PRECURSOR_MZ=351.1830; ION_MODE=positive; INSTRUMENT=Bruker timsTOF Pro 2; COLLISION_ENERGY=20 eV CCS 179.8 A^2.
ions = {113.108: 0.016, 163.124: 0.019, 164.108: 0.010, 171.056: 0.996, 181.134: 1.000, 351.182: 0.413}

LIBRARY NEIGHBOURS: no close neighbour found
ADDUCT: [M+H]+
CANDIDATE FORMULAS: C20H22N4O2 (+4.1 ppm), C16H28ClFN2O3 (-4.4 ppm), C12H26N6O4S (+6.0 ppm), C19H26O6 (+8.0 ppm); 43 CHNOPSFCl formulas within 10 ppm
FORMULA: C20H22N4O2
FRAGMENTS: 181.134 C10H17N2O+; 171.056 C10H7N2O+
SMILES: O=C(C1CC1)N1CC2CCC(C1)N2C(=O)c1ccccc1-c1ncc[nH]1
